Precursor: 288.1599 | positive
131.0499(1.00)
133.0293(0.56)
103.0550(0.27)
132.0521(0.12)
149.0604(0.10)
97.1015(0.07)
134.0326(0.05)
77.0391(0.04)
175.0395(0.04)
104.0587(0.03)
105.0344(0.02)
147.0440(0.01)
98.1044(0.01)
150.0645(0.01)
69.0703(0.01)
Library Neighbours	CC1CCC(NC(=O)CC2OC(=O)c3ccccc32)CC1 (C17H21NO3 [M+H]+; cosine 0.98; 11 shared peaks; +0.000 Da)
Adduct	[M+H]+
Formula	C17H21NO3
Diagnostic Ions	105.0344 = benzoyl, 77.0391 = phenyl
Smiles	C1CCCC(NC(=O)CC2OC(=O)c3ccccc32)CC1
Instrument	Bruker timsTOF Pro 2
Collision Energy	40 eV
Ccs	172.9
